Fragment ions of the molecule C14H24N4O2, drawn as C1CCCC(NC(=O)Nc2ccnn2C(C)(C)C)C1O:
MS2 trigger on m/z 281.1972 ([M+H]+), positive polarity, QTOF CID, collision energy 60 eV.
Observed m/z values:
77.043 4
79.054 26 C6H7+
81.070 100 C6H9+
82.041 17 C3H4N3+
84.056 49 C3H6N3+
98.097 33 C6H12N+
110.035 58 C4H4N3O+
116.107 3 C6H14NO+
